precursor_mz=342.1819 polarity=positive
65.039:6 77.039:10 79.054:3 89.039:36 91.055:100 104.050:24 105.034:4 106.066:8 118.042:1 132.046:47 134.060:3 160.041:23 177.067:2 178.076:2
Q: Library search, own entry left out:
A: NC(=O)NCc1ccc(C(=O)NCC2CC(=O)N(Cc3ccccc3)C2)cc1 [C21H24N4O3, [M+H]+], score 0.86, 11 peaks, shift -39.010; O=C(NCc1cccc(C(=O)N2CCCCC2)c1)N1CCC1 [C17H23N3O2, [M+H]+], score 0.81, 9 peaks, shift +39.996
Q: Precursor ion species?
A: [M+H]+
Q: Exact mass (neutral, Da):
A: 341.1739
Q: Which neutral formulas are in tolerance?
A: C19H23N3O3 (+2.0 ppm), C18H28ClNO3 (-3.4 ppm), C24H23NO (-9.8 ppm), C15H19N9O (+9.9 ppm), C9H27N9OS2 (-9.9 ppm); 42 CHNOPSFCl formulas within 10 ppm
Q: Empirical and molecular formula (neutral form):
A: C19H23N3O3
Q: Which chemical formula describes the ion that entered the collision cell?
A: C19H24N3O3+
Q: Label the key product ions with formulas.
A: 160.041 C9H6NO2+, 132.046 C8H6NO+, 106.066 C7H8N+, 105.034 C7H5O+, 104.050 C7H6N+, 91.055 C7H7+, 89.039 C7H5+, 77.039 C6H5+
Q: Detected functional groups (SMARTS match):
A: amide, methoxy, urea, benzene ring
Q: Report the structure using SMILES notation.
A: COCCN(Cc1ccccc1)C(=O)c1ccc(CNC(N)=O)cc1
Q: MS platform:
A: Bruker timsTOF Pro 2
Q: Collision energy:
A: 60 eV
Q: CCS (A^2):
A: 185.2
